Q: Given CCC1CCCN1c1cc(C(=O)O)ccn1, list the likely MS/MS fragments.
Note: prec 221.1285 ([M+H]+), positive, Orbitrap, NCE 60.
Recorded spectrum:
30-100% at m/z 55.0540 [C4H7+], 151.0501 [C7H7N2O2+].
5-30% at m/z 66.0336 [C4H4N+], 105.0445 [C6H5N2+], 133.0396 [C7H5N2O+], 139.0501 [C6H7N2O2+], 153.0658 [C7H9N2O2+].
0-5% at m/z 41.0384 [C3H5+], 69.0695 [C5H9+], 80.0492 [C5H6N+], 96.0442 [C5H6NO+], 121.0395 [C6H5N2O+], 122.0236 [C6H4NO2+], 124.0391 [C6H6NO2+], 138.0423 [C6H6N2O2+].
